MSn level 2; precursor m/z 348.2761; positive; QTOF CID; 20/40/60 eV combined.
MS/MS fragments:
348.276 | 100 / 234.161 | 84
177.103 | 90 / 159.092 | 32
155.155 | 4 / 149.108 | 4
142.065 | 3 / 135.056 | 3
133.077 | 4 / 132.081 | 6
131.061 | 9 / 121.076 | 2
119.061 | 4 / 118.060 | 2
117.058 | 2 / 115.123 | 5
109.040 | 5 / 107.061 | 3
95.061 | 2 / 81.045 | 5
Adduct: [M+H]+
Formula: C19H33N5O
Smiles: CCN1CCN(C(C)CNC(=O)c2c[nH]nc2C2CCCCC2)CC1
